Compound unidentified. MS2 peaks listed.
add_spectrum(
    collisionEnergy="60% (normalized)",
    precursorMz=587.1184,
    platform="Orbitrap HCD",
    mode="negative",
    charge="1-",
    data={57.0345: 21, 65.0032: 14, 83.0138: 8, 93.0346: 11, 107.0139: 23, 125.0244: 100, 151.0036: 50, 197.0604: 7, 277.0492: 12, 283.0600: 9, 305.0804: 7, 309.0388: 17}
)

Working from [M+HCOO]-: M = 587.1184 - 44.9982 = 542.1202 Da.
350 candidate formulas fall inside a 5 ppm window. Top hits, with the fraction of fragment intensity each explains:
C29H17F3N4O4 0.0 ppm, 100%
C25H22F4O9 +0.4 ppm, 100%
C27H14N10O4 +0.5 ppm, 100%
C30H22O10 -2.0 ppm, 100%
Equal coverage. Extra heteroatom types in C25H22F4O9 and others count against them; C30H22O10 stands (-2.0 ppm, RDBE 20).
Interpreting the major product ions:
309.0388 C17H9O6-, loss of C14H14O6
277.0492 C17H9O4-, loss of C14H14O8
151.0036 C7H3O4-, loss of C24H20O8
125.0244 C6H5O3-, loss of C25H18O9
107.0139 C6H3O2-, loss of C25H20O10
65.0032 C4HO-, loss of C27H22O11
57.0345 C3H5O-, loss of C28H18O11
Biosynthetic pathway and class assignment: Shikimates and Phenylpropanoids / Flavonoids
Occurrence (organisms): Stellera chamaejasme, Wikstroemia sikokiana, Diphysa robinioides, Diphysa americana, among others
Hit: Chamaejasmine, C30H22O10, O=C1c2c(O)cc(O)cc2OC(c2ccc(O)cc2)C1C1C(=O)c2c(O)cc(O)cc2OC1c1ccc(O)cc1
